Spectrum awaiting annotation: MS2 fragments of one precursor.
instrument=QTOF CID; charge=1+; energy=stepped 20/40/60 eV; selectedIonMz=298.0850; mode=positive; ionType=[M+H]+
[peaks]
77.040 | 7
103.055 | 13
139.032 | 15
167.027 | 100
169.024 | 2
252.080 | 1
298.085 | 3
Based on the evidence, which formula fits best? C14H16ClNO4. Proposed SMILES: Cc1cc(Cl)c(C(=O)N2CCOC(C(=O)O)C2)cc1C. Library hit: 4-(2-chloro-4,5-dimethylbenzoyl)morpholine-2-carboxylic acid.
